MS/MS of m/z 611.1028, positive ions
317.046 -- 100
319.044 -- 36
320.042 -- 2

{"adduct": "[2M+Na]+", "neutral_mass": "294.0571", "formula": "C14H12ClFN2O2", "instrument": "Bruker timsTOF Pro 2", "collision_energy": "20 eV", "ccs": "242.9"}
